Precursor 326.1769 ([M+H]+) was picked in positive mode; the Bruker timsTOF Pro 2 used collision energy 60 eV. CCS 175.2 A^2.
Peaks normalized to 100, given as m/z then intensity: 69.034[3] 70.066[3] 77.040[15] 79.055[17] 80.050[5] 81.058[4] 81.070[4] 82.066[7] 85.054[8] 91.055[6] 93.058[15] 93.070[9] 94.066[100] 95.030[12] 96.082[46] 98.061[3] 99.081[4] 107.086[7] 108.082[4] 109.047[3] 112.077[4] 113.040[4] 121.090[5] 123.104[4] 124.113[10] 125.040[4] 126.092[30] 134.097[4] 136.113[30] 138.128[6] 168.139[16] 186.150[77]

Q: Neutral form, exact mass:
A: 325.1689
Q: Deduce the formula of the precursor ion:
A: C17H25FNO4+
Q: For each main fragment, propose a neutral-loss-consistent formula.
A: 186.150 C10H20NO2+; 126.092 C7H12NO+; 96.082 C6H10N+
Q: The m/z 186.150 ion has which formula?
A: C10H20NO2+
Q: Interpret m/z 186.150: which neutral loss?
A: C7H5FO2
Q: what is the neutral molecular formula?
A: C17H24FNO4
Q: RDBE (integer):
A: 6
Q: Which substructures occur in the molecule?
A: amide; alcohol; methoxy; benzene ring; piperidine; aryl fluoride
Q: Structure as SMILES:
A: COCC1(O)CCN(C(=O)C(C)(C)Oc2ccc(F)cc2)CC1
